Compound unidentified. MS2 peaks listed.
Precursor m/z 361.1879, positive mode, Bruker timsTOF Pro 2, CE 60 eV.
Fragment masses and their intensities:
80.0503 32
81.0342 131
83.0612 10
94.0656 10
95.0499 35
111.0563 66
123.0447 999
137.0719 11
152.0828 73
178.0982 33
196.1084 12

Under [M+H]+, neutral M equals 361.1879 - 1.0073 = 360.1806 Da.
Mass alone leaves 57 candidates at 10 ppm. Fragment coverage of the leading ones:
C11H24N10O2S +0.5 ppm, 100%
C15H25FN4O5 -0.8 ppm, 100%
C16H29N2O5P -2.2 ppm, 100%
C18H24N4O4 +2.4 ppm, 100%
Candidate C18H24N4O4 preferred (+2.4 ppm, RDBE 9); candidates such as C11H24N10O2S achieve the same coverage only with more heteroatom kinds.
Assigned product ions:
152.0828 C7H10N3O+, loss of C11H15NO3
123.0447 C7H7O2+, loss of C11H18N4O2
111.0563 C5H7N2O+, loss of C13H18N2O3
95.0499 C6H7O+, loss of C12H18N4O3
81.0342 C5H5O+, loss of C13H20N4O3
For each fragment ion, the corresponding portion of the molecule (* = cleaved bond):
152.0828 *CN(C)c1nccn(C)c1=O
123.0447 *C(=O)c1cc(C)oc1C
111.0563 *c1nccn(C)c1=O
95.0499 *c1cc(C)oc1C
This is 3-({[4-(2,5-dimethylfuran-3-carbonyl)morpholin-2-yl]methyl}(methyl)amino)-1-methyl-1,2-dihydropyrazin-2-one (C18H24N4O4): Cc1cc(C(=O)N2CCOC(CN(C)c3nccn(C)c3=O)C2)c(C)o1
Stereo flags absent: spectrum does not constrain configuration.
